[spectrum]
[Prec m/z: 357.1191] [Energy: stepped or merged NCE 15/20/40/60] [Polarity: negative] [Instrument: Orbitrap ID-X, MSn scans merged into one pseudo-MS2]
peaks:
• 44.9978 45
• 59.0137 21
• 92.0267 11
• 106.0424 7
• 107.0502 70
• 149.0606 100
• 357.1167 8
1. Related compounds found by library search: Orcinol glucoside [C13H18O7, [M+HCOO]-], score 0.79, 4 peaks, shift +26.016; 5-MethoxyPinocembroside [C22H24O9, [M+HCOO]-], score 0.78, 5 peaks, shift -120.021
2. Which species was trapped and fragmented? [M+HCOO]-
3. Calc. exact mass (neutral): 312.1209
4. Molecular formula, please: C15H20O7
5. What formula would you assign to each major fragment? 149.0606 C9H9O2-, 107.0502 C7H7O-, 106.0424 C7H6O-, 59.0137 C2H3O2-, 44.9978 CHO2-
6. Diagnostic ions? 59.0137 = acetate or sugar cross-ring ion
7. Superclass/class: Organic oxygen compounds > Organooxygen compounds > Carbohydrates and carbohydrate conjugates
8. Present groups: ketone; alcohol; glycoside; benzene ring
9. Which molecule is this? Juniperoside III
10. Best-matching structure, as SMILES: CC(=O)c1c(C)cccc1OC1OC(CO)C(O)C(O)C1O
